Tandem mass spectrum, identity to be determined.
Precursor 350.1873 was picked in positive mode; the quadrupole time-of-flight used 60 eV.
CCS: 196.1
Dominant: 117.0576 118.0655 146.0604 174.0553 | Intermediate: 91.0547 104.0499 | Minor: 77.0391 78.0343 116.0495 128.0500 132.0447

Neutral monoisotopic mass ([M+H]+): 350.1873 - 1.0073 = 349.1800 Da
Formula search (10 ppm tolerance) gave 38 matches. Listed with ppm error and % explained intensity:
C18H24FN3O3 -0.4 ppm, 100%
C19H28NO3P -1.9 ppm, 100%
C20H28ClNO2 -2.4 ppm, 100%
C21H23N3O2 +2.9 ppm, 100%
C18H27N3O2S -6.8 ppm, 100%
Candidate C21H23N3O2 preferred (+2.9 ppm, RDBE 12); candidates such as C18H24FN3O3 achieve the same coverage only with more heteroatom kinds.
My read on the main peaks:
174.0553 C10H8NO2+, loss of C11H16N2
146.0604 C9H8NO+, loss of C12H16N2O
132.0447 C8H6NO+, loss of C13H18N2O
118.0655 C8H8N+, loss of C13H16N2O2
117.0576 C8H7N+, loss of C13H17N2O2
104.0499 C7H6N+, loss of C14H18N2O2
91.0547 C7H7+, loss of C14H17N3O2; benzyl/tropylium
77.0391 C6H5+, loss of C15H19N3O2; phenyl
Parts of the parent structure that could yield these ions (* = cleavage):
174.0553 *C(=O)c1ccc2c(c1)CCC(=O)N2
146.0604 *c1ccc2c(c1)CCC(=O)N2
104.0499 *N(*)c1cccc(C)c1
91.0547 *c1cccc(C)c1
Solution: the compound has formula C21H23N3O2 and SMILES Cc1cccc(N2CCN(C(=O)c3ccc4c(c3)CCC(=O)N4)CC2)c1.
